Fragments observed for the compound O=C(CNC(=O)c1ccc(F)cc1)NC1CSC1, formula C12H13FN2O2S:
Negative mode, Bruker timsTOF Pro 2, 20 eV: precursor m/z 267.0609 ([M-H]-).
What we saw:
major (above 30% of base peak): m/z 138.036 [C7H5FNO-] / 221.073 [C11H10FN2O2-] / 233.073 [C12H10FN2O2-]
moderate (5-30%): m/z 154.997 / 177.047 [C9H6FN2O-] / 178.031 [C9H5FNO2-] / 190.068 / 267.061 [C12H12FN2O2S-]
minor (below 5%): m/z 94.030 [C5H4NO-] / 152.052 [C8H7FNO-] / 195.057 [C9H8FN2O2-] / 237.050 [C11H10FN2OS-]
